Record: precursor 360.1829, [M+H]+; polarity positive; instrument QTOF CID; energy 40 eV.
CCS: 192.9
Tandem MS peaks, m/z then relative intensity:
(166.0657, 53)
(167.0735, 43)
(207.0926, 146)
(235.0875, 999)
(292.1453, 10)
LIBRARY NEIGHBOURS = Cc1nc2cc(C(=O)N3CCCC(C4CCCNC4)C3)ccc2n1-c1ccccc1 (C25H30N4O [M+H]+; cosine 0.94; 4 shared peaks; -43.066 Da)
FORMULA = C21H21N5O
FRAGMENTS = 235.0875 C15H11N2O+, 207.0926 C14H11N2+
SMILES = Cc1nc2cc(C(=O)NCCCn3cccn3)ccc2n1-c1ccccc1
